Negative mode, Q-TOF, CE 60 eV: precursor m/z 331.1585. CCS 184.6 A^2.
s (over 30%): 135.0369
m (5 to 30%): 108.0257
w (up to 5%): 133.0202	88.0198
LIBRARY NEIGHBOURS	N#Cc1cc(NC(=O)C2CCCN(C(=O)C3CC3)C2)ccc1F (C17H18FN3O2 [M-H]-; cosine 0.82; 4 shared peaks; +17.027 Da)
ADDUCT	[M-H]-
NEUTRAL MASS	332.1649
FORMULA	C17H21FN4O2
PRECURSOR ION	C17H20FN4O2-
FRAGMENTS	135.0369 C7H4FN2-; 108.0257 C6H3FN-
SMILES	CN(C)C1(CNC(=O)C(=O)Nc2ccc(F)c(C#N)c2)CCCC1
